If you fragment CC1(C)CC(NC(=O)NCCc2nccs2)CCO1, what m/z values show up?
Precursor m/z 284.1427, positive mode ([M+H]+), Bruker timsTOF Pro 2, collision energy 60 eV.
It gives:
big peaks: 100.0227 112.0225
mid-size peaks: 99.0150 155.0285
small peaks: 95.0867
